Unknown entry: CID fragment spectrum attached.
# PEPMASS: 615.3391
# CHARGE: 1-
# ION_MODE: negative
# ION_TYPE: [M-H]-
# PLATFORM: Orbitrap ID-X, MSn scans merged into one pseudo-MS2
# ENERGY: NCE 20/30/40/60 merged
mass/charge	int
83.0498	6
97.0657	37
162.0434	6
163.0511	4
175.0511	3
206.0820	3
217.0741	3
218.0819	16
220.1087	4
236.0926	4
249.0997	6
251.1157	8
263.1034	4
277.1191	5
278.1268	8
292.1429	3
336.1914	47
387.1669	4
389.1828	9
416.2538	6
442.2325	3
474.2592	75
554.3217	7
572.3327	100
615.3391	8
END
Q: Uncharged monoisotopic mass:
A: 616.3472
Q: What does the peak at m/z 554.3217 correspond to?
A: C31H44N3O6-
Q: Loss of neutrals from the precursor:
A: CHNO (isocyanic acid) to 572.3327
Q: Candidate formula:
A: C32H48N4O8
Q: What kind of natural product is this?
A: Polyketides; Macrolides
Q: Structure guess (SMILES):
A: COC1C=CC=C(C)C(=O)NC2=CC(=O)C(NCCN(C)C)=C(CC(C)CC(OC)C(O)C(C)C=C(C)C1OC(N)=O)C2=O
Q: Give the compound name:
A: alvespimycin
